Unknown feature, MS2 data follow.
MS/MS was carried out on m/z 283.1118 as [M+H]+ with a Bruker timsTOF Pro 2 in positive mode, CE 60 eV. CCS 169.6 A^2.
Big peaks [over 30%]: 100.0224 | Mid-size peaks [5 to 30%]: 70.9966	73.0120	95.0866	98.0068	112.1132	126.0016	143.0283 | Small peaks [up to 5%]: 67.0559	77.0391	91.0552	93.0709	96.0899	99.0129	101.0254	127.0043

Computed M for [M+H]+: 283.1118 - 1.0073 = 282.1045
Of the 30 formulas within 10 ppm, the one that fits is C13H18N2O3S (+2.5 ppm, RDBE 6).
Fragment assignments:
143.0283 C5H7N2OS+, loss of C8H12O2
126.0016 C5H4NOS+, loss of C8H15NO2
100.0224 C4H6NS+, loss of C9H13NO3
98.0068 C4H4NS+, loss of C9H15NO3
95.0866 C7H11+, loss of C6H8N2O3S
Best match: Cc1ncsc1C(=O)NC1(C(=O)O)CCC(C)CC1 [C13H18N2O3S]
